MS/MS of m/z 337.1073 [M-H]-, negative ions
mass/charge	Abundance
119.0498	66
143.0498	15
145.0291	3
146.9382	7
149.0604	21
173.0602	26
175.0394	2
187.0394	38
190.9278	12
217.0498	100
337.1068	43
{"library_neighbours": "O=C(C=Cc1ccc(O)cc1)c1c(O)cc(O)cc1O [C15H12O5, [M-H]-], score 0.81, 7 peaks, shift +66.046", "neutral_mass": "338.1154", "formula": "C20H18O5", "fragments": "217.0498 C12H9O4-, 187.0394 C11H7O3-, 173.0602 C11H9O2-, 149.0604 C9H9O2-, 145.0291 C9H5O2-, 143.0498 C10H7O-, 119.0498 C8H7O-", "rdbe": "12", "class": "Diarylheptanoids / Linear diarylheptanoids", "smiles": "COc1cc(C=CC(=O)CC(=O)C=Cc2ccc(O)cc2)ccc1O", "name": "Demethoxycurcumin", "main_family": "Zingiberaceae", "instrument": "Orbitrap ID-X", "collision_energy": "NCE 15"}
